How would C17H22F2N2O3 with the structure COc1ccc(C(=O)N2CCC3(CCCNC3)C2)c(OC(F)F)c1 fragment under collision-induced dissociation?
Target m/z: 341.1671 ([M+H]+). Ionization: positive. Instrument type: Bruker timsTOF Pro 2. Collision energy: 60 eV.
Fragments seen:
strong (>30%): 77.039 96.082 [C6H10N+] 108.082 110.097 [C7H12N+] 122.097 [C8H12N+] 134.097 135.045 151.040 [C8H7O3+] 153.035 183.046 [C9H8FO3+]
medium (5-30%): 79.055 [C6H7+] 82.066 [C5H8N+] 91.055 94.066 [C6H8N+] 95.030 95.086 [C7H11+] 107.050 110.017 120.081 [C8H10N+] 124.113 [C8H14N+]
CCS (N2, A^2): 173.9
